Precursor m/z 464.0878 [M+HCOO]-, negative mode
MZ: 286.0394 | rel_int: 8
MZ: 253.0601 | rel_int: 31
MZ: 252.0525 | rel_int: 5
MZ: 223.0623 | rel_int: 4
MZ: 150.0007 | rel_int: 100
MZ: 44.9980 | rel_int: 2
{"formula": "C17H17N5O6S", "class": "Nucleosides, nucleotides, and analogues > Purine nucleosides", "groups": "alcohol; nitro; thioether; benzene ring; imidazole; pyrimidine", "smiles": "O=[N+]([O-])c1ccc(CSc2ncnc3c2ncn3C2OC(CO)C(O)C2O)cc1", "instrument": "Orbitrap ID-X", "collision_energy": "60% (normalized)"}
